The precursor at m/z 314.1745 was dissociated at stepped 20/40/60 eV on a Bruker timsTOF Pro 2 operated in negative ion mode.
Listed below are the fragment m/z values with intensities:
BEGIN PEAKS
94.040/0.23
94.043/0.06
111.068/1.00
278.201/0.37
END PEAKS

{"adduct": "[M+Cl]-", "formula": "C14H25N5O", "neutral_losses": "ClH (hydrogen chloride) to 278.201", "smiles": "CC(CCC1CCCC1)NC(=O)NC(C)c1nc[nH]n1"}
